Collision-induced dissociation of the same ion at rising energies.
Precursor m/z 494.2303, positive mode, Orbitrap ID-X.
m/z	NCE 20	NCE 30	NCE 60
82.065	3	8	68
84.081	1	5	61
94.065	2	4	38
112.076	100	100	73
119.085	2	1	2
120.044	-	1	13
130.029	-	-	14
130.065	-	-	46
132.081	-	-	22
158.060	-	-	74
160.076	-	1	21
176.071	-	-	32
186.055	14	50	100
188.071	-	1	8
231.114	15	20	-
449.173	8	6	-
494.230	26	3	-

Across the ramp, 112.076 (C6H10NO+) is the base peak at the low end and 186.055 (C11H8NO2+) at the high end.
adduct	[M+H]+
fragments	231.114 C13H15N2O2+, 186.055 C11H8NO2+, 176.071 C10H10NO2+, 160.076 C10H10NO+, 158.060 C10H8NO+, 132.081 C9H10N+, 130.065 C9H8N+, 130.029 C8H4NO+
formula	C28H27N7O2
smiles	CN(C)CC=CC(=O)Nc1cccc(C(=O)Nc2ccc(Nc3nccc(-c4cccnc4)n3)cc2)c1
name	JNK-IN-7
